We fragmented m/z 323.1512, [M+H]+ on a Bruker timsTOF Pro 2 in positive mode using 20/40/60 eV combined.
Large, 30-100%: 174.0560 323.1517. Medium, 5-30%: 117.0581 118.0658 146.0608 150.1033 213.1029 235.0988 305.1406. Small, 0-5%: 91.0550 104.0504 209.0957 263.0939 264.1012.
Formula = C18H18N4O2
Precursor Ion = C18H19N4O2+
Fragments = 305.1406 C18H17N4O+; 235.0988 C14H11N4+; 174.0560 C10H8NO2+; 150.1033 C8H12N3+; 146.0608 C9H8NO+; 118.0658 C8H8N+; 117.0581 C8H7N+; 91.0550 C7H7+
Smiles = O=C1CCc2cc(C(=O)Nc3cnccc3NC3CC3)ccc2N1
Name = N-[4-(cyclopropylamino)pyridin-3-yl]-2-oxo-1,2,3,4-tetrahydroquinoline-6-carboxamide
